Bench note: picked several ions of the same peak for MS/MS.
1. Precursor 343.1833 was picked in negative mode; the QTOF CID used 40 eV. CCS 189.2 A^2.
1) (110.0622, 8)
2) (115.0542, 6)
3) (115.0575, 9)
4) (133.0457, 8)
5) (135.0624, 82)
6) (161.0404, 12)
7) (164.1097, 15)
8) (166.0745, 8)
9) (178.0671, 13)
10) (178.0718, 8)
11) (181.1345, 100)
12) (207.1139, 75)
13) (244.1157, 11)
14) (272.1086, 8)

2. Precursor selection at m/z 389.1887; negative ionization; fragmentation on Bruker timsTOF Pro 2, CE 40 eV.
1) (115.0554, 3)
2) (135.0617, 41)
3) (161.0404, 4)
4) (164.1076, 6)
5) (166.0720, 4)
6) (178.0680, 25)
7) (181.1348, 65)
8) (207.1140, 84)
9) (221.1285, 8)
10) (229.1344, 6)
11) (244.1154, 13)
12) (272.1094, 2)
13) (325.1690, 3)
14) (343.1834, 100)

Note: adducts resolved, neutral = 344.1906 from 343.1833 as [M-H]-; 344.1905 from 389.1887 as [M+HCOO]-.
What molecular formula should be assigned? C20H25FN2O2. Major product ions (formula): from the [M+HCOO]- precursor, 343.1834 C20H24FN2O2-, 207.1140 C11H15N2O2-, 181.1348 C10H17N2O-, 178.0680 C10H9FNO-, 135.0617 C9H8F-. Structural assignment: N(CC1CC1)C(=O)C1(NC(=O)C2CC2c2cccc(F)c2)CCCC1.
